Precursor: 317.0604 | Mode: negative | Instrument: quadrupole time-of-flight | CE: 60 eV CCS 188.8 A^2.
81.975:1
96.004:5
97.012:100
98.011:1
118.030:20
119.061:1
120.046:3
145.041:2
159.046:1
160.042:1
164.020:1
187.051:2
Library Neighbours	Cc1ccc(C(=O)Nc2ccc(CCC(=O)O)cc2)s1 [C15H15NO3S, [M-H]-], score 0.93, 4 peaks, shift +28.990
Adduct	[M-H]-
Formula	C15H14N2O4S
Smiles	Cc1csc(C(=O)Nc2ccc(C(=O)NCC(=O)O)cc2)c1
